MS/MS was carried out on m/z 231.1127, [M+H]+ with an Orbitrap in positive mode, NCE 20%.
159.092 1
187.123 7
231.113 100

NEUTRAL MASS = 230.1055
CANDIDATE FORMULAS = C13H14N2O2 (-0.5 ppm), C10H18ClF3 (+2.2 ppm), C6H14N8S (-3.4 ppm), C8H17F3N2S (-4.5 ppm); 6 CHNOPSFCl formulas within 5 ppm
FORMULA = C13H14N2O2
RDBE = 8
SMILES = CCc1c(C(=O)O)cnn1-c1cccc(C)c1
